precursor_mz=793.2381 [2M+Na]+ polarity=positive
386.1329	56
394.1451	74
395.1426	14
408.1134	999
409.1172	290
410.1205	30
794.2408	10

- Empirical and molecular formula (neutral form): C20H17F2N3O3
- Unsaturation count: 13
- MS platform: Bruker timsTOF Pro 2
- Which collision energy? 20 eV
- CCS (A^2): 256.7
